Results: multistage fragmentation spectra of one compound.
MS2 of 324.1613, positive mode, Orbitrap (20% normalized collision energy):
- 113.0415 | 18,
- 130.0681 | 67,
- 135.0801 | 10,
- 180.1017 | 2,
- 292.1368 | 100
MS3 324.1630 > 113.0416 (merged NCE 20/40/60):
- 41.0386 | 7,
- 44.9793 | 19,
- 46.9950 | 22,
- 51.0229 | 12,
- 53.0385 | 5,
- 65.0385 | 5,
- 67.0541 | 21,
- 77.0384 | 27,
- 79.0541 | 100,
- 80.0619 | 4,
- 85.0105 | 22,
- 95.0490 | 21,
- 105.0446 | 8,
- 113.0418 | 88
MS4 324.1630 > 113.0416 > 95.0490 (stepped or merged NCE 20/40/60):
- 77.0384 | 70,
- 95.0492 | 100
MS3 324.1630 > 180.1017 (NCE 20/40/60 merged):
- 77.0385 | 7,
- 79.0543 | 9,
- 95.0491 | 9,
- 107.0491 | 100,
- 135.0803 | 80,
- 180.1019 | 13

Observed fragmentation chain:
C17H26NO3S+ -(C11H17NO3)-> C6H9S+
C17H26NO3S+ -(C7H12OS)-> C10H14NO2+
1. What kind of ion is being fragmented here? [M+H]+
2. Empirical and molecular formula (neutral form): C17H25NO3S
3. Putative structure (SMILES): C1CC(CNC(=O)Cc2ccc(OCC)cc2)(OC)CCS1
